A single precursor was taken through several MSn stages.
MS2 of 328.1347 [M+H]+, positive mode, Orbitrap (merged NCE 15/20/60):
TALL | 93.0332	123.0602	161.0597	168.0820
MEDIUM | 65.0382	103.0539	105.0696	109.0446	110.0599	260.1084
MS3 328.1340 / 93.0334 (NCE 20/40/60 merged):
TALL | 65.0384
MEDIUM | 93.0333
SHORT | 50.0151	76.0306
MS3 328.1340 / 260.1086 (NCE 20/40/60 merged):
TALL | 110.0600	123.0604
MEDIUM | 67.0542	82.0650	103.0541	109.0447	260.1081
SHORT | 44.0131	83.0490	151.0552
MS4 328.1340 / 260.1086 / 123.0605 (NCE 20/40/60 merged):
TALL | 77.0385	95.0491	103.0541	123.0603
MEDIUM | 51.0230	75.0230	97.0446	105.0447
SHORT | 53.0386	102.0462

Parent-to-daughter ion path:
C19H19FNO3+, minus C13H14FNO2 gives C6H5O+
C19H19FNO3+, minus C4H4O gives C15H15FNO2+, minus C7H7NO2 gives C8H8F+
{"formula": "C19H18FNO3", "smiles": "c1ccoc1C(CNC(=O)CCc1ccccc1F)c1ccco1"}
